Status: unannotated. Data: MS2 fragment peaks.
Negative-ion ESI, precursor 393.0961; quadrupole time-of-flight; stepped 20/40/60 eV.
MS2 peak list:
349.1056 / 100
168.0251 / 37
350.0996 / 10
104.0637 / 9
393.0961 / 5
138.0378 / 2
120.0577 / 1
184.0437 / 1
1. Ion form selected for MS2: [M-H]-
2. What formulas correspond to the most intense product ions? 349.1056 C17H21N2O2S2-, 168.0251 C8H8O2S-, 104.0637 C8H8-
3. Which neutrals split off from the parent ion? CO2 (carbon dioxide) to 349.1056
4. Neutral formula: C18H22N2O4S2
5. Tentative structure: Cc1ccc(S(=O)(=O)N2CCN(Cc3csc(C(=O)O)c3)CC2)cc1C
